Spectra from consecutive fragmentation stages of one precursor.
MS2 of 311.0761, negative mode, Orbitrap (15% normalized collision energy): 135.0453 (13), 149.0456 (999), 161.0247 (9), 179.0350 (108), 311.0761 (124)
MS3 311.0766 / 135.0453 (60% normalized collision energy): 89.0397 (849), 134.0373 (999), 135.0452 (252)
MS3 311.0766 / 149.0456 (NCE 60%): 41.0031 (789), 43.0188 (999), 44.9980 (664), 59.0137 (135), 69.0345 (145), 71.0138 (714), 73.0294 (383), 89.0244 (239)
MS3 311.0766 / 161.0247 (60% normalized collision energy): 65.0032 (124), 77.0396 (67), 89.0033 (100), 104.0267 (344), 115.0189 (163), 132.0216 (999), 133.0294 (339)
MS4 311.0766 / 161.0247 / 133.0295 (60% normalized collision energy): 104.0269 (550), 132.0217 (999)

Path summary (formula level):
C14H15O8-, minus C6H8O6 gives C8H7O2-
C14H15O8-, minus C9H6O3 gives C5H9O5-
C14H15O8-, minus C5H10O5 gives C9H5O3-, minus CO gives C8H5O2-
1. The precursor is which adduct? [M-H]-
2. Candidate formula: C14H16O8
3. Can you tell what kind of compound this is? Hydroxycinnamic acids and derivatives
4. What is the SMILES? CC(OC(=O)C=Cc1ccc(O)c(O)c1)(C(=O)O)C(O)CO
5. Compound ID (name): (2S,3S)-2-[(E)-3-(3,4-dihydroxyphenyl)prop-2-enoyl]oxy-3,4-dihydroxy-2-methylbutanoic acid
